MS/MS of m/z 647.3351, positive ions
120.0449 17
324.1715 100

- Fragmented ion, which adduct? [2M+H]+
- State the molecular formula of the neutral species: C19H21N3O2
- What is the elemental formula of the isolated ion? C38H43N6O4+
- What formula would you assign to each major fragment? 324.1715 C19H22N3O2+, 120.0449 C7H6NO+
- Which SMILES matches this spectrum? Cc1ccc(CN2CCC(NC(=O)Cc3ccncc3)C2=O)cc1
- MS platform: Bruker timsTOF Pro 2
- Which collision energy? 20 eV
- CCS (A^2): 253.8
